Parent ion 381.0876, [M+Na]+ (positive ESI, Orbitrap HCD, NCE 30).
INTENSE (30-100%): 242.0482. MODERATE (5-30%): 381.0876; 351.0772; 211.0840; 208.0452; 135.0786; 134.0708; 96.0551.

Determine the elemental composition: C18H18N2O4S. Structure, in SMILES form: COC(=O)c1ccc(CSc2ncc(CO)n2Cc2ccccc2)o1.
